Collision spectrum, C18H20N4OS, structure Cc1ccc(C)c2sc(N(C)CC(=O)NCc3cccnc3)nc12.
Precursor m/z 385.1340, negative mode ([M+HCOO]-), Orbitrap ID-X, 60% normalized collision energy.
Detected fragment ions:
ms2 = [(44.9977, 88), (162.0375, 100), (191.0638, 47)]
